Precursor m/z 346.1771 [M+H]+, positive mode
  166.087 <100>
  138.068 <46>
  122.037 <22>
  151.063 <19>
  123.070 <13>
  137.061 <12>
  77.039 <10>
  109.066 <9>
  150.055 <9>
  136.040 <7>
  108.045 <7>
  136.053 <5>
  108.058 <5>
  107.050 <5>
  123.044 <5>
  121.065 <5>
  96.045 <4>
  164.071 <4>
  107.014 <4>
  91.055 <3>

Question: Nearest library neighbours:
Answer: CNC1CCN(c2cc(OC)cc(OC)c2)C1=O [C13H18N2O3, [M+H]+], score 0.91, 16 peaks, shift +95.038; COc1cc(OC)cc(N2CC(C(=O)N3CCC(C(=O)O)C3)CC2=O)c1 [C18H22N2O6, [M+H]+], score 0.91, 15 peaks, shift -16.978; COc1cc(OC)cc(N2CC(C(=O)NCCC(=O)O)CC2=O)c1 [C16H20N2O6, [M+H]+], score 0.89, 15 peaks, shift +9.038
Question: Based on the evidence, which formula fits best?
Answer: C18H23N3O4
Question: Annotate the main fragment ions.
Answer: 166.087 C9H12NO2+, 151.063 C8H9NO2+, 123.070 C7H9NO+
Question: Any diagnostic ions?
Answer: 77.039 = phenyl
Question: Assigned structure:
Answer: c1(CN(C)C2CCN(c3cc(OC)cc(OC)c3)C2=O)cnoc1C
Question: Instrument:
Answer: Bruker timsTOF Pro 2
Question: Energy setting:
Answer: 60 eV
Question: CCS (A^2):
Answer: 190.5
